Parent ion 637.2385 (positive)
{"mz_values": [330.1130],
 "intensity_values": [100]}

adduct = [2M+Na]+
formula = C16H21NO3S
instrument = Bruker timsTOF Pro 2
collision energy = 20 eV
ccs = 247.2
